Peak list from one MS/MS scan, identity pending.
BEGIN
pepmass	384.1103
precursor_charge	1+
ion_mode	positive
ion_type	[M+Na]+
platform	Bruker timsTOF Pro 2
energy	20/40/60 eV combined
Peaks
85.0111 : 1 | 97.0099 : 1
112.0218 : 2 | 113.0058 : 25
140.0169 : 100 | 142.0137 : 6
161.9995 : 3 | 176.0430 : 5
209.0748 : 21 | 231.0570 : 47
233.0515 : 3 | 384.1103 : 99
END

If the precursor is [M+Na]+, then M = 384.1103 - 22.9892 = 361.1211 Da.
Formula: C16H19N5O3S, +0.6 ppm, RDBE 10 (one of 86 candidates at 10 ppm).
Product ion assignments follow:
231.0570 C10H12N2NaOS+, loss of C6H7N3O2
209.0748 C10H13N2OS+, loss of C6H6N3NaO2
176.0430 C6H7N3NaO2+, loss of C10H12N2OS
161.9995 C6H5NNaOS+, loss of C10H14N4O2
140.0169 C6H6NOS+, loss of C10H13N4NaO2
113.0058 C5H5OS+, loss of C11H14N5NaO2
Fragmentation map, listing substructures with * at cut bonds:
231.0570 *C1CCCN1Cc1cc(C(N)=O)cs1
209.0748 *C1CCCN1Cc1cc(C(N)=O)cs1
176.0430 *c1nc(C(=O)NC2CC2)no1
161.9995 *Cc1cc(C(N)=O)cs1
Structure: NC(=O)c1csc(CN2CCCC2c2nc(C(=O)NC3CC3)no2)c1 (C16H19N5O3S).
